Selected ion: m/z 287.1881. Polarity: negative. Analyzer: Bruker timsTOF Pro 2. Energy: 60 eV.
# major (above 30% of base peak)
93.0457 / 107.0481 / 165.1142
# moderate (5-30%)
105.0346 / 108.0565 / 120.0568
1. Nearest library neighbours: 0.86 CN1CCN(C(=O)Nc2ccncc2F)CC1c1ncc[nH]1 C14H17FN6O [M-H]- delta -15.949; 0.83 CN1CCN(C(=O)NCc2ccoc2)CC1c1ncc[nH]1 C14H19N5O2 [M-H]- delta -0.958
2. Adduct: [M-H]-
3. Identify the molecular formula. C16H24N4O
4. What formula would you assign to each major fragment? 165.1142 C8H13N4-; 120.0568 C6H6N3-; 108.0565 C5H6N3-; 105.0346 C7H5O-; 93.0457 C5H5N2-
5. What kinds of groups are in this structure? amide; tertiary amine; piperazine; imidazole
6. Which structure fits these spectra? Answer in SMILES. CN1CCN(C(=O)CC2=CCCCC2)CC1c1ncc[nH]1
